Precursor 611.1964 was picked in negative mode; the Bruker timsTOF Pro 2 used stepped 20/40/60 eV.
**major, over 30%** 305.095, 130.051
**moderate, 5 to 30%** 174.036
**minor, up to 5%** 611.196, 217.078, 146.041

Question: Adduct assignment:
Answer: [2M-H]-
Question: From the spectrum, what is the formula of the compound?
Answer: C15H15FN2O4
Question: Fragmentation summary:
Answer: 305.095 C15H14FN2O4-, 217.078 C12H10FN2O-, 174.036 C10H5FNO-, 146.041 C9H5FN-, 130.051 C5H8NO3-
Question: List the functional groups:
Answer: carboxylic acid; amide; benzene ring; indole; morpholine; aryl fluoride
Question: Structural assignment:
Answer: C(C(=O)N1CCOC(C(=O)O)C1)c1c[nH]c2cc(F)ccc12
